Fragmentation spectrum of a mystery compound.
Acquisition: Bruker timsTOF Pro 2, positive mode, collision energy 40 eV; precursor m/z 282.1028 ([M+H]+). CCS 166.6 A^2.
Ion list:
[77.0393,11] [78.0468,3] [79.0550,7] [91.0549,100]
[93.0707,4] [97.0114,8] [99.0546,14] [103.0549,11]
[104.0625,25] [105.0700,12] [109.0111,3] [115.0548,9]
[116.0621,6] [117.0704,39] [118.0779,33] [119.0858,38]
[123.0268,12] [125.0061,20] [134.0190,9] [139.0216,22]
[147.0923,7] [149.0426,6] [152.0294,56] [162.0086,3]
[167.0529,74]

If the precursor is [M+H]+, then M = 282.1028 - 1.0073 = 281.0955 Da.
Got 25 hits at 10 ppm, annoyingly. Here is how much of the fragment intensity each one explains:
C8H16FN5O3S -0.9 ppm, 98%
C9H9F2N9 +2.2 ppm, 60%
C9H20N3O3PS -2.8 ppm, 82%
C11H15N5O2S +3.1 ppm, 100%
C6H15F4N5OS +7.8 ppm, 62%
Fragment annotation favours C11H15N5O2S, with a +3.1 ppm error and RDBE of 7.
Identify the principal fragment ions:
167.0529 C9H11OS+, loss of C2H5N5O
119.0858 C9H11+, loss of C2H5N5O2S
118.0779 C9H10+, loss of C2H6N5O2S
117.0704 C9H9+, loss of C2H7N5O2S
91.0549 C7H7+, loss of C4H9N5O2S; benzyl/tropylium
Which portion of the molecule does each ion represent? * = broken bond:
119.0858 *c1ccc(C(C)C)cc1
118.0779 *c1ccc(C(C)C)cc1
117.0704 *c1ccc(C(C)C)cc1
Verdict: N-(2-methyl-2H-1,2,3,4-tetrazol-5-yl)-4-(propan-2-yl)benzene-1-sulfonamide, formula C11H15N5O2S, SMILES c1cc(C(C)C)ccc1S(=O)(=O)Nc1nnn(C)n1.
